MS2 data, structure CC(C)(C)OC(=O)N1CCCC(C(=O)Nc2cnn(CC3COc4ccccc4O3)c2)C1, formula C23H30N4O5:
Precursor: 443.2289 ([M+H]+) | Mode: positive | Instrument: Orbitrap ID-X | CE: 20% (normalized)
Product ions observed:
43.017/0.02 C2H3O+
232.108/0.05 C12H14N3O2+
343.177/0.19 C18H23N4O3+
369.156/0.33 C19H21N4O4+
387.166/1.00 C19H23N4O5+
